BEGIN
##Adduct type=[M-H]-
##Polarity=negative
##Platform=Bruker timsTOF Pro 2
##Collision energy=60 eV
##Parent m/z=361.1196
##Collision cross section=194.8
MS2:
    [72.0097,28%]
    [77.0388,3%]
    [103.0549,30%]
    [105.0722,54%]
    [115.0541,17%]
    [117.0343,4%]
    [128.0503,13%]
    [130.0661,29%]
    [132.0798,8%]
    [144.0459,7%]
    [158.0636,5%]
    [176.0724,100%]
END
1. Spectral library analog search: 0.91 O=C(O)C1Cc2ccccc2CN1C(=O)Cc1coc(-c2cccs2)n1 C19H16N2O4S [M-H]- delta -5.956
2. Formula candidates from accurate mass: C21H18N2O4 (+0.6 ppm), C12H28FN2O3PS2 (+1.6 ppm), C16H27ClN2OS2 (+4.3 ppm), C11H16F6N6O (-5.8 ppm); 106 CHNOPSFCl formulas within 10 ppm
3. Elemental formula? C21H18N2O4
4. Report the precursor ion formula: C21H17N2O4-
5. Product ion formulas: 176.0724 C10H10NO2-, 105.0722 C8H9-, 103.0549 C8H7-
6. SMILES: O=C(O)C1Cc2ccccc2CN1C(=O)Cc1coc(-c2ccccc2)n1
